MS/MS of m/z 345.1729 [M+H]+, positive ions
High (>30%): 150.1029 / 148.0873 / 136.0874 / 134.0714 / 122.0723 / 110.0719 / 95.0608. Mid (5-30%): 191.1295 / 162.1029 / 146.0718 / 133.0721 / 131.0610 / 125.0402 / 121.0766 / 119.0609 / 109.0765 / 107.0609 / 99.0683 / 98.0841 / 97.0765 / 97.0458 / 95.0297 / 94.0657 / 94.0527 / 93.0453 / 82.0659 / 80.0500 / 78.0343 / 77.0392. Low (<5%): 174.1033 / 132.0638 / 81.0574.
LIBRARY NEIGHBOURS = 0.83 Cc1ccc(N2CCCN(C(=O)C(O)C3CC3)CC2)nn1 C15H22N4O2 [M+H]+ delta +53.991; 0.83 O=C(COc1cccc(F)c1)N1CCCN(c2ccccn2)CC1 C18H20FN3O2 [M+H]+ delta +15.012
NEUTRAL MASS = 344.1649
CANDIDATE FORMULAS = C18H21FN4O2 (+2.2 ppm), C18H24N4OS (-4.2 ppm), C15H22F6N2 (-9.0 ppm); 54 CHNOPSFCl formulas within 10 ppm
FORMULA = C18H21FN4O2
GROUPS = amide; benzene ring; aryl fluoride
SMILES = Cc1ccc(N2CCCN(C(=O)COc3ccccc3F)CC2)nn1
INSTRUMENT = Bruker timsTOF Pro 2
COLLISION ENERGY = 60 eV
CCS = 171.5
